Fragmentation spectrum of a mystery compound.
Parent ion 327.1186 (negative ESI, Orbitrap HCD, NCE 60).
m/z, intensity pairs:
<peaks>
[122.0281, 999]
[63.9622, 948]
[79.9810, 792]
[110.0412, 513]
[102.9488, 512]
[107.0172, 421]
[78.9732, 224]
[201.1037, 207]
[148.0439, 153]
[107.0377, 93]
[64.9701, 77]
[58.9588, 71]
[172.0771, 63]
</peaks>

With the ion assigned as [M-H]-, the free molecule has mass 327.1186 + 1.0073 = 328.1259.
The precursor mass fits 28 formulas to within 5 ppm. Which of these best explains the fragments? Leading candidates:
C15H21FN2O3S +0.6 ppm, 89%
C9H22FN6O2PS +3.7 ppm, 89%
C18H20N2O2S +4.0 ppm, 89%
Explained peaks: C15H21FN2O3S ties C18H20N2O2S. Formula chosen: C15H21FN2O3S (+0.6 ppm, RDBE 6).
With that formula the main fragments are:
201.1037 C12H13N2O-, loss of C3H7FO2S
148.0439 C5H10NO2S-, loss of C10H10FNO
122.0281 C3H8NO2S-, loss of C12H12FNO
110.0412 C6H5FN-, loss of C9H15NO3S
107.0377 C6H5NO-, loss of C9H15FNO2S
107.0172 C3H7O2S-, loss of C12H13FN2O
79.9810 H2NO2S-, loss of C15H18FNO
78.9732 HNO2S-, loss of C15H19FNO
63.9622 O2S-, loss of C15H20FN2O
Suggested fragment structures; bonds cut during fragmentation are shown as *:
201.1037 *c1ccccc1NC(=O)C1CCN(*)CC1
122.0281 *N(*)S(=O)(=O)CCC
110.0412 *Nc1ccccc1F
107.0172 *S(=O)(=O)CCC
Name: N-(2-fluorophenyl)-1-(propylsulfonyl)-4-piperidinecarboxamide; Formula: C15H21FN2O3S; SMILES: CCCS(=O)(=O)N1CCC(C(=O)Nc2ccccc2F)CC1
Other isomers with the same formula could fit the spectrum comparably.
